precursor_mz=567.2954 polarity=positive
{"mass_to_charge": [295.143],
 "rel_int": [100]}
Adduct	[2M+Na]+
Neutral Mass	272.1525
Formula	C16H20N2O2
Fragments	295.143 C16H20N2NaO2+
Instrument	Bruker timsTOF Pro 2
Collision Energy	20 eV
Ccs	242.2
